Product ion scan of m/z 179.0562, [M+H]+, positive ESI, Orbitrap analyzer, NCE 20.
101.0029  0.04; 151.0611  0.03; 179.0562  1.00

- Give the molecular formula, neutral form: C7H6N4O2
- Best-matching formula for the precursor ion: C7H7N4O2+
- What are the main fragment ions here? 151.0611 C6H7N4O+
- Assigned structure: Cc1nc2ncnn2cc1C(=O)O
